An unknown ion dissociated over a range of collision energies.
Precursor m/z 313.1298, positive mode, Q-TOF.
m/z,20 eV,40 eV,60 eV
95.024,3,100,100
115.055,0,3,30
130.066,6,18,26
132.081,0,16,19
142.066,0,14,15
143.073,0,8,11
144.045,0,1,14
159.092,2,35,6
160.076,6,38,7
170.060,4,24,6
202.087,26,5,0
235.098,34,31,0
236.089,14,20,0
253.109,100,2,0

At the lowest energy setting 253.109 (C14H13N4O+) is the base peak; at the highest, 95.024 (C4H3N2O+) is.
Q: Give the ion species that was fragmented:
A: [M+H]+
Q: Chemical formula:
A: C16H16N4O3
Q: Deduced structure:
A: COC(=O)C(Cc1c[nH]c2ccccc12)NC(=O)c1cc[nH]n1
